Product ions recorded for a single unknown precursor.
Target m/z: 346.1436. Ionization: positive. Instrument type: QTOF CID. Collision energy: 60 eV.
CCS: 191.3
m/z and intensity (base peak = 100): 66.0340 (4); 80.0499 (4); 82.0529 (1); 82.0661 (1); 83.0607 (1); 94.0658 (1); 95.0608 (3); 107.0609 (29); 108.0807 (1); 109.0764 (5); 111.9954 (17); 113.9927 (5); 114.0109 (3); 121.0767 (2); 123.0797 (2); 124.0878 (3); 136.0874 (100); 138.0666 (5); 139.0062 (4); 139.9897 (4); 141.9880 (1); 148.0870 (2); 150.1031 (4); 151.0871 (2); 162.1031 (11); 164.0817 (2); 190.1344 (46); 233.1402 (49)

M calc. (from [M+H]+): 346.1436 - 1.0073 = 345.1363 Da
Elemental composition C17H20ClN5O (+2.0 ppm, RDBE 10), picked from 65 formulas within 10 ppm.
So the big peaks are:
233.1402 C12H17N4O+, loss of C5H4ClN
190.1344 C11H16N3+, loss of C6H5ClN2O
136.0874 C7H10N3+, loss of C10H11ClN2O
111.9954 C5H3ClN+, loss of C12H18N4O
107.0609 C6H7N2+, loss of C11H14ClN3O
These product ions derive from Cc1cc(N2CCC(NC(=O)c3ccc(Cl)cn3)CC2)nc(C)n1, molecular formula C17H20ClN5O.
